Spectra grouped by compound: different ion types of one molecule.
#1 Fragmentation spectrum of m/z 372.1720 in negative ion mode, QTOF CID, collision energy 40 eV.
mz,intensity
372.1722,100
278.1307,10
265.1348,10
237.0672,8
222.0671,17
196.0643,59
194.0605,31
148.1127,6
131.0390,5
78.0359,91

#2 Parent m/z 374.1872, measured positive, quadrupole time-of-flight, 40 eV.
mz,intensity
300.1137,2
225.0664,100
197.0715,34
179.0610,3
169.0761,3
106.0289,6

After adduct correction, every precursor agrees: 373.1793 from 372.1720 as [M-H]-; 373.1799 from 374.1872 as [M+H]+.
{"formula": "C23H23N3O2", "fragments": "from the [M-H]- precursor, 278.1307 C17H16N3O-; 222.0671 C13H8N3O-; 196.0643 C12H8N2O-; 194.0605 C13H8NO-; 78.0359 C5H4N-", "smiles": "C(CC)CN(C(=O)c1cccc(NC(=O)c2ccncc2)c1)c1ccccc1"}
